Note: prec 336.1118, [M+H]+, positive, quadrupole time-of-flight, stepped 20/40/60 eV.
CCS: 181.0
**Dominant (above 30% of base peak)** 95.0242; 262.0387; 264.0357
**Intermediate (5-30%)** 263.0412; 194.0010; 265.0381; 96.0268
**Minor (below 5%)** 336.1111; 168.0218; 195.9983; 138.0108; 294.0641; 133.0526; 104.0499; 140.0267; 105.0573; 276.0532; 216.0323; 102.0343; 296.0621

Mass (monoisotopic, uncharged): 335.1037. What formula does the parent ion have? C16H19ClN3O3+. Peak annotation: 262.0387 C12H9ClN3O2+; 194.0010 C9H5ClNO2+; 168.0218 C8H7ClNO+; 95.0242 C4H3N2O+. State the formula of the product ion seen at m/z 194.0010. C9H5ClNO2+. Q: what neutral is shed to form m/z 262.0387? C4H10O. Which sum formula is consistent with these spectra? C16H18ClN3O3. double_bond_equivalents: 9. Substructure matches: ester, amide, methoxy, benzene ring, pyrazole, aryl chloride. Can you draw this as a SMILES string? COC(=O)c1cc(Cl)cc(C)c1NC(=O)c1ccnn1C(C)C. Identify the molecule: methyl 5-chloro-3-methyl-2-[1-(propan-2-yl)-1H-pyrazole-5-amido]benzoate.
